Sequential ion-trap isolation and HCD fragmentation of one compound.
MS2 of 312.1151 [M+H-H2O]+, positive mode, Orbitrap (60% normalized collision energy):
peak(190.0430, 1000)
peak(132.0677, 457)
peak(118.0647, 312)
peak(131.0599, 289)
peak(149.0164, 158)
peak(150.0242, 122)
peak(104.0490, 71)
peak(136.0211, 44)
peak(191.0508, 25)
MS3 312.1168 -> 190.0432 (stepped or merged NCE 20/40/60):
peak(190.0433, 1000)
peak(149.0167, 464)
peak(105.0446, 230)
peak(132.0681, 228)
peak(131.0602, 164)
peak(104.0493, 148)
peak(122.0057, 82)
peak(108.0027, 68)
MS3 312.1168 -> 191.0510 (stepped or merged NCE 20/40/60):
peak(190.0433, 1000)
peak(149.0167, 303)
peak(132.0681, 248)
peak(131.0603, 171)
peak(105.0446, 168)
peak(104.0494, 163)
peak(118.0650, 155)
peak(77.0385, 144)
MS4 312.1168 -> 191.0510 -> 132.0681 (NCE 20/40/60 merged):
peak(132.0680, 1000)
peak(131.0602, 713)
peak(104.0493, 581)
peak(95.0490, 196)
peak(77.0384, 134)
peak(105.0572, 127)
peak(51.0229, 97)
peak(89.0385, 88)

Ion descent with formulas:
C17H18N3OS+ -(C8H10O)-> C9H8N3S+
C17H18N3OS+ -(C8H9O)-> C9H9N3S+ -(CHNS)-> C8H8N2+
{"formula": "C17H19N3O2S", "smiles": "Cc1ccc(C)c(OCC(=O)NNC(=S)Nc2ccccc2)c1"}
